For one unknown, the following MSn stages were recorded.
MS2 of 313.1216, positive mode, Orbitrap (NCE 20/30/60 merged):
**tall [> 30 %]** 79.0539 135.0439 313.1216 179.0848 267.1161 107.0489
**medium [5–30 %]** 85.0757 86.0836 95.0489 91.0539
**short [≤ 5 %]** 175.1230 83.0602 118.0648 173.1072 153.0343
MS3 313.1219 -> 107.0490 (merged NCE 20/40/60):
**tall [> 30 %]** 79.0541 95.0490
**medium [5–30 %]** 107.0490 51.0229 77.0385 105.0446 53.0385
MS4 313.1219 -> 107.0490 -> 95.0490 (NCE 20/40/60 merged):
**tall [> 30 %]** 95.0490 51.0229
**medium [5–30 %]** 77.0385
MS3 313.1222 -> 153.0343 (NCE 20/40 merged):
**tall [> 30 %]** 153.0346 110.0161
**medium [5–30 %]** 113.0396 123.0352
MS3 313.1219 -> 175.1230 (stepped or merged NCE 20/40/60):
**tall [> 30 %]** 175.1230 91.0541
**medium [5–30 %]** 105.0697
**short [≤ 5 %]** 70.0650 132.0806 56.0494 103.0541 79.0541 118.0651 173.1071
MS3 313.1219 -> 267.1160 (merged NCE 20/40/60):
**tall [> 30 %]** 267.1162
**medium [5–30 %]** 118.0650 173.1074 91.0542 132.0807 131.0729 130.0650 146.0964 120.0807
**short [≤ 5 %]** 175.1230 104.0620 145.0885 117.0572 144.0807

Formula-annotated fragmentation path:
C14H21N2O4S+ -(C7H14N2O3S)-> C7H7O+ -(C)-> C6H7O+
C14H21N2O4S+ -(C3H6O4S)-> C11H15N2+
C14H21N2O4S+ -(CH2O2)-> C13H19N2O2S+
ADDUCT	[M+H]+
FORMULA	C14H20N2O4S
SMILES	c1ccccc1C(C(=O)O)N1CCN(S(=O)(=O)CC)CC1
